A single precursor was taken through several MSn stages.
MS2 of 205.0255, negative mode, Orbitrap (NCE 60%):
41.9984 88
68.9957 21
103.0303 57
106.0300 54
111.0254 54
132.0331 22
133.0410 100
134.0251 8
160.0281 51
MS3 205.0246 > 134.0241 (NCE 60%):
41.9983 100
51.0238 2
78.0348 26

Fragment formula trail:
C9H5N2O4- -(C2HNO2)-> C7H4NO2-
Ion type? [M-H]-
Chemical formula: C9H6N2O4
Deduced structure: O=C(O)CN1C(=O)c2ccncc2C1=O
